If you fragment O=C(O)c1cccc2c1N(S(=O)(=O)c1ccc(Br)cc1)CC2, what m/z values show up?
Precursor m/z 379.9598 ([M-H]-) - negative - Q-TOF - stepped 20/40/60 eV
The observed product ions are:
Product m/z	Abundance
78.918	47
116.051	8
118.066	13
154.950	25
166.066	3
170.946	4
192.082	4
218.911	100
234.907	31
256.043	10
335.970	87
379.959	4
CCS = 185.2
